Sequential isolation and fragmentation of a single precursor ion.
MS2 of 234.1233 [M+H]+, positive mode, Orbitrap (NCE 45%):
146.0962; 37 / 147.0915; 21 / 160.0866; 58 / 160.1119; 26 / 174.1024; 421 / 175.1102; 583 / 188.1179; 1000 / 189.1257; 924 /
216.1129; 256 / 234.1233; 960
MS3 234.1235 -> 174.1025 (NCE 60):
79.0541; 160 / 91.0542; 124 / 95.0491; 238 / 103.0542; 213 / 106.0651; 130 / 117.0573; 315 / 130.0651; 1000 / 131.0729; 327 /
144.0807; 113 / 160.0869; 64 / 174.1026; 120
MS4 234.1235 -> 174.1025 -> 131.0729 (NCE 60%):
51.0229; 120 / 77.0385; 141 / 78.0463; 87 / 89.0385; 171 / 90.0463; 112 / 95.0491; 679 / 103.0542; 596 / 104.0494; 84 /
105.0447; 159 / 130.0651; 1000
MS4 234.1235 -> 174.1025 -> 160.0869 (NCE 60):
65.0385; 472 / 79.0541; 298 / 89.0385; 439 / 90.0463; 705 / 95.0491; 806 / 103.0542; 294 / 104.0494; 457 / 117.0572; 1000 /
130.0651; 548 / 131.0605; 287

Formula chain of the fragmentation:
C12H16N3O2+ -(C2H4O2)-> C10H12N3+ -(CH3N2)-> C9H9N+
C12H16N3O2+ -(C2H4O2)-> C10H12N3+ -(CH2)-> C9H10N3+
Question: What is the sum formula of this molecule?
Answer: C12H15N3O2
Question: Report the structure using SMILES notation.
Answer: Cc1nc2c(c(C)nn2C)c(C)c1CC(=O)O
